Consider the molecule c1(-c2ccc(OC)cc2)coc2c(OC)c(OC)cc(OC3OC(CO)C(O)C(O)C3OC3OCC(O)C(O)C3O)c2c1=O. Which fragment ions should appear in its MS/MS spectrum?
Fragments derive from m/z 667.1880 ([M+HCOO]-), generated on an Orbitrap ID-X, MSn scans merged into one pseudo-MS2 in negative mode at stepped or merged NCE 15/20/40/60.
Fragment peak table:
59.014 2 C2H3O2-
65.003 23 C4HO-
89.024 2 C3H5O3-
136.988 34
182.037 2
198.032 2 C12H6O3-
226.026 2
254.021 35 C14H6O5-
269.044 27
282.016 16
293.086 3 C11H17O9-
297.039 100
312.062 3 C17H12O6-
327.085 64 C18H15O6-
